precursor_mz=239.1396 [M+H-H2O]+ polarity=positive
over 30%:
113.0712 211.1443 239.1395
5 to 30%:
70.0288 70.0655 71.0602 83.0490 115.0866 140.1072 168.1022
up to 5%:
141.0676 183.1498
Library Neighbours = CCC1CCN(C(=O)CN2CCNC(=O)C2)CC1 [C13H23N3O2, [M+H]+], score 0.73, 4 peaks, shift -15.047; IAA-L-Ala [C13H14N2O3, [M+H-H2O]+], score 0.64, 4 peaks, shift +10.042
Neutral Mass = 256.1423
Candidate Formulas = C12H20N2O4 (+2.3 ppm), C7H21ClN6O2 (+5.6 ppm), C10H17FN6O (-7.4 ppm), C13H21FN2S (+7.6 ppm); 11 CHNOPSFCl formulas within 10 ppm
Formula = C12H20N2O4
Fragments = 211.1443 C11H19N2O2+; 140.1072 C8H14NO+; 115.0866 C5H11N2O+; 113.0712 C5H9N2O+; 83.0490 C5H7O+
Groups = carboxylic acid; amide; lactam; piperazine
Smiles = CC1C(=O)NCCN1C(=O)CC(C)(C)CC(=O)O
Instrument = Bruker timsTOF Pro 2
Collision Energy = 20/40/60 eV combined
Ccs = 155.1
